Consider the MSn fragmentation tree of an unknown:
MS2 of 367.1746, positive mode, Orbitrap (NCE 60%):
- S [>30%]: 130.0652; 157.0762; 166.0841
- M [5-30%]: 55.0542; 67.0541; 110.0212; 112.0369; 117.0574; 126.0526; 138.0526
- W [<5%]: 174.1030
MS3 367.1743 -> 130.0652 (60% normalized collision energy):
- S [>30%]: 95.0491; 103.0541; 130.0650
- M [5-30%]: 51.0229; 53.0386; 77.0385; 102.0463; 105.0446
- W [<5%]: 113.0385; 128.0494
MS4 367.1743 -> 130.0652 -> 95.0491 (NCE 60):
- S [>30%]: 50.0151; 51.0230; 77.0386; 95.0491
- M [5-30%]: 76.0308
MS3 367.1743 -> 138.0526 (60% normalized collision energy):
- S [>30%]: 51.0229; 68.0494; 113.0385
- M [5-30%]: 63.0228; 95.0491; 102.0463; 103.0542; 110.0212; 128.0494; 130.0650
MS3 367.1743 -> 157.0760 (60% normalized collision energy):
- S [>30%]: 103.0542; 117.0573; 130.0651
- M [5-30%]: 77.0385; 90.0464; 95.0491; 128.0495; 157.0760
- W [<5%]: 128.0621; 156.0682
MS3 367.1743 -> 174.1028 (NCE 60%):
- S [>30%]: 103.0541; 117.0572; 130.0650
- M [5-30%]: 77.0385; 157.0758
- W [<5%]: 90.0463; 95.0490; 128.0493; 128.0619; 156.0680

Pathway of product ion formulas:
C18H22F3N4O+ -(C9H14F3N3O)-> C9H8N+
C18H22F3N4O+ -(C13H15N3O)-> C5H7F3N+
C18H22F3N4O+ -(C8H13F3N2O)-> C10H9N2+
C18H22F3N4O+ -(C8H10F3NO)-> C10H12N3+
1. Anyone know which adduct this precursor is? [M+H]+
2. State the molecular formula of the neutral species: C18H21F3N4O
3. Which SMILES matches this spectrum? O=C(NCc1ccccc1-n1cccn1)C1CCCN(CC(F)(F)F)C1
